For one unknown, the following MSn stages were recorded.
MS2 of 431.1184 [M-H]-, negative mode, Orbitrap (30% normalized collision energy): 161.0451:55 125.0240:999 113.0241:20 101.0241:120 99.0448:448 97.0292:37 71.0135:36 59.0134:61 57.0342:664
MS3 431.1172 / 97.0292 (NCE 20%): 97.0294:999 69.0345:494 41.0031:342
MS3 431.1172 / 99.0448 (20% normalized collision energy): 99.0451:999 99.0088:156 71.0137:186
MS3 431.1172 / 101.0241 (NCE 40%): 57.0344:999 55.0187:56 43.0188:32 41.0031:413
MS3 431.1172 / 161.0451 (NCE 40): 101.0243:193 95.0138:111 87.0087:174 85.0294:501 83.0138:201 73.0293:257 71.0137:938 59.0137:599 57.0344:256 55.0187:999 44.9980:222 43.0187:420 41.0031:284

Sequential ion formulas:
C18H23O12-, minus C13H18O10 gives C5H5O2-
C18H23O12-, minus C13H16O10 gives C5H7O2-
C18H23O12-, minus C14H18O9 gives C4H5O3-
C18H23O12-, minus C12H14O7 gives C6H9O5-
formula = C18H24O12
smiles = OC1C(O)C(COC(=O)CC(C)(O)CC(=O)O)OC(Oc2c(C)occc2=O)C1O
name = Licoagroside B
main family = Fabaceae
